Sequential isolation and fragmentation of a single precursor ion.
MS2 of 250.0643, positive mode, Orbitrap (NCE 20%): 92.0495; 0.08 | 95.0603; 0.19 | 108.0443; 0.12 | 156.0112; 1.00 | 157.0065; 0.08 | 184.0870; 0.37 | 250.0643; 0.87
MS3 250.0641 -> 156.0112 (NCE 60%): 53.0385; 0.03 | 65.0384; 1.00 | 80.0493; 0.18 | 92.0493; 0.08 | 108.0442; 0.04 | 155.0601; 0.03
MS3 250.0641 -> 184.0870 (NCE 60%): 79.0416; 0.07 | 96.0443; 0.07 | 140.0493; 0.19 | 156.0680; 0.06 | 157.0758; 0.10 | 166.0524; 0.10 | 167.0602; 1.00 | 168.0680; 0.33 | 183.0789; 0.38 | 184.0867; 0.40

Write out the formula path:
C11H12N3O2S+ -(C5H6N2)-> C6H6NO2S+
Question: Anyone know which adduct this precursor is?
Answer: [M+H]+
Question: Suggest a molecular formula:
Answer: C11H11N3O2S
Question: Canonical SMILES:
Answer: Nc1ccc(S(=O)(=O)Nc2ccccn2)cc1
Question: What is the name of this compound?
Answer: sulfapyridine
